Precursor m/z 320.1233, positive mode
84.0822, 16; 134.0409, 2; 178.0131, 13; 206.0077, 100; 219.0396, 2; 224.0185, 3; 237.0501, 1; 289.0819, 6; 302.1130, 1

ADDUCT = [M+H]+
NEUTRAL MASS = 319.1155
FORMULA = C16H18FN3OS
FRAGMENTS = 289.0819 C15H14FN2OS+; 224.0185 C13H6NOS+; 206.0077 C10H5FNOS+; 178.0131 C9H5FNS+; 84.0822 C5H10N+
SMILES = CNC1CCCN(C(=O)c2csc(-c3ccccc3F)n2)C1
NAME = 1-[2-(2-fluorophenyl)-1,3-thiazole-4-carbonyl]-N-methylpiperidin-3-amine
INSTRUMENT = Bruker timsTOF Pro 2
COLLISION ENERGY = 40 eV
CCS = 169.7
